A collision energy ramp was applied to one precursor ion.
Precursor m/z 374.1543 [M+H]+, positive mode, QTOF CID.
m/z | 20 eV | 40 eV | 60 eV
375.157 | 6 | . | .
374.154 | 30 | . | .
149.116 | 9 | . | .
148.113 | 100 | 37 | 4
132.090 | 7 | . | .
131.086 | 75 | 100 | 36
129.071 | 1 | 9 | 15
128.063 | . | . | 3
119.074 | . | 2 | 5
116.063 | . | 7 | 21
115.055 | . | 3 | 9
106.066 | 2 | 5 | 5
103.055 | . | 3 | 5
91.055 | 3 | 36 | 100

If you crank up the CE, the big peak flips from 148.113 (C10H14N+) to 91.055 (C7H7+).
FORMULA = C19H23N3O3S
NAME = 1-[cyclopropyl(phenyl)methyl]-3-[2-(4-sulfamoylphenyl)ethyl]urea
SMILES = NS(=O)(=O)c1ccc(CCNC(=O)NC(c2ccccc2)C2CC2)cc1
